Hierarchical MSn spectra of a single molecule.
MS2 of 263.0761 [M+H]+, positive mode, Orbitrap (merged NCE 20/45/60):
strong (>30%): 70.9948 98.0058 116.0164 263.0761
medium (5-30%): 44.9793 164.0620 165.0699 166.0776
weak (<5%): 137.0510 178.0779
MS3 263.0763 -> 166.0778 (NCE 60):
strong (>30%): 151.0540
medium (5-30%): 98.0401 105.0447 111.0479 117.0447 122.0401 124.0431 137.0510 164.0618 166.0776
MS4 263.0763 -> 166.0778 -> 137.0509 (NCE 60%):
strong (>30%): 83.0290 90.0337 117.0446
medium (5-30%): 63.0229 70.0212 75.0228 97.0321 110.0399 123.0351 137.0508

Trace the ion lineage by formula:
C12H12FN4S+ -(C4H3NS)-> C8H9FN3+ -(CH3N)-> C7H6FN2+
1. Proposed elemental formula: C12H11FN4S
2. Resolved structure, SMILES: Cn1c(NCc2cscn2)nc2c(F)cccc21
